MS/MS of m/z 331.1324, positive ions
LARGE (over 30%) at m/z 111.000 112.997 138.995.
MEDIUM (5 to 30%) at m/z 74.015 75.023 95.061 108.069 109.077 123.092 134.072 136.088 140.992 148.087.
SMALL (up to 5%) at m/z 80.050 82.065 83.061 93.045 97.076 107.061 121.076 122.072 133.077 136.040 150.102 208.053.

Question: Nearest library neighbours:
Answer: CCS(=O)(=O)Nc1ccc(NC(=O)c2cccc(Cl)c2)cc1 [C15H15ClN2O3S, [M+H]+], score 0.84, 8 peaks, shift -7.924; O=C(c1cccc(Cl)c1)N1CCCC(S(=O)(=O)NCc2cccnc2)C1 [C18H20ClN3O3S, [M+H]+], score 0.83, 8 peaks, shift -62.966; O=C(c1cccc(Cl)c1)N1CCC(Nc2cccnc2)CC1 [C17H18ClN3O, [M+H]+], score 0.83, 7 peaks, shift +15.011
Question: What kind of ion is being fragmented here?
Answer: [M+H]+
Question: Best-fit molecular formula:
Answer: C17H19ClN4O
Question: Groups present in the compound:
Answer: amide, benzene ring, piperazine, aryl chloride
Question: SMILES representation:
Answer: Cc1cnc(C)c(N2CCN(C(=O)c3ccc(Cl)cc3)CC2)n1
Question: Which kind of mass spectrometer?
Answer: Bruker timsTOF Pro 2
Question: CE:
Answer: 60 eV
Question: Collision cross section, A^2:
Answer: 176.6
